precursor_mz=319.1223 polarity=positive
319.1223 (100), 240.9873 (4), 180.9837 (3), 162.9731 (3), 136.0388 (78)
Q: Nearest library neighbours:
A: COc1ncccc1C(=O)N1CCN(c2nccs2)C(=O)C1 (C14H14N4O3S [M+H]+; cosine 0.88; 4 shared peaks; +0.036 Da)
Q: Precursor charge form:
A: [M+H]+
Q: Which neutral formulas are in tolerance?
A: C15H18N4O2S (-0.1 ppm), C15H15F5N2 (-1.6 ppm), C14H22O6S (+4.1 ppm); 29 CHNOPSFCl formulas within 5 ppm
Q: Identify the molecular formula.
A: C15H18N4O2S
Q: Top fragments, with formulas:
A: 136.0388 C7H6NO2+
Q: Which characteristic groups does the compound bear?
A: amide, methoxy, pyridine, piperazine, thiazole
Q: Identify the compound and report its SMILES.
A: c1(N2CCN(C(=O)c3ccc(OC)nc3)CC2)nc(C)cs1
Q: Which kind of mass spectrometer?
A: Orbitrap ID-X
Q: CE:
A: NCE 15%
